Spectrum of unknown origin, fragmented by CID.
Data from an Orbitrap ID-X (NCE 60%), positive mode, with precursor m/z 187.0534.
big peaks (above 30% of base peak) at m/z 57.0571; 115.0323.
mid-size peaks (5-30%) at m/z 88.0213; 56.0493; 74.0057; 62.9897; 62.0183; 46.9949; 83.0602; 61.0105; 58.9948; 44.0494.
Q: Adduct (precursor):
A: [M+H]+
Q: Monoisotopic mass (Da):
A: 186.0463
Q: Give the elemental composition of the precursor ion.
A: C7H11N2O2S+
Q: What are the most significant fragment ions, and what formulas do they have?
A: 115.0323 C4H7N2S+
Q: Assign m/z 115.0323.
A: C4H7N2S+
Q: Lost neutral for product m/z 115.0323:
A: C3H4O2
Q: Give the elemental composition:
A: C7H10N2O2S
Q: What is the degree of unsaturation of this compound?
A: 4
Q: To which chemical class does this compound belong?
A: Azoles / Imidazoles
Q: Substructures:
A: imidazole
Q: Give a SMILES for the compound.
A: CCOC(=O)n1ccn(C)c1=S
Q: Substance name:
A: Carbimazole
